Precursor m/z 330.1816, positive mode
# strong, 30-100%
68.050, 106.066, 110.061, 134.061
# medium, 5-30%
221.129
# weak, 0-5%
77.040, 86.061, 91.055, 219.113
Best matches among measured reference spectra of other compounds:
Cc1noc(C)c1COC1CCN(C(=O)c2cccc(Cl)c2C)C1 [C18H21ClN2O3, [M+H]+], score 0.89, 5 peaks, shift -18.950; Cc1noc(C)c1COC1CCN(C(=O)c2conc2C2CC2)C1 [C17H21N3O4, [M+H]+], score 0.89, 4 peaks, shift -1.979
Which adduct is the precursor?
[M+H-H2O]+
Deduce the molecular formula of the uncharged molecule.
C18H25N3O4
Write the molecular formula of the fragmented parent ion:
C18H24N3O3+
Structural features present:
amide, tertiary amine, pyridine, piperidine
Q: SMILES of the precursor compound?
C(C1CCC2(COC2)O1)N1CCC(Oc2ccnc(C(N)=O)c2)CC1
MS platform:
Bruker timsTOF Pro 2
CE:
40 eV
Collision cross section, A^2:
175.9
